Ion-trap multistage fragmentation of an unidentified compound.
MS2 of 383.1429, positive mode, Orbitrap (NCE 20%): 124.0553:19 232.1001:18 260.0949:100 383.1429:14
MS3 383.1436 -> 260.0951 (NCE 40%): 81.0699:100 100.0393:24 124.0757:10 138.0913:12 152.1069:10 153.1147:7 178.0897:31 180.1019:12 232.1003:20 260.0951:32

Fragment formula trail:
C18H24FN2O4S+ -(C7H6FN)-> C11H18NO4S+
Precursor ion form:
[M+H]+
Which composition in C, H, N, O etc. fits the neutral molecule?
C18H23FN2O4S
Any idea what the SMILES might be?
C1CCN(C(=O)C2CC(=O)N(c3cccc(F)c3)C2)CC1CS(C)(=O)=O
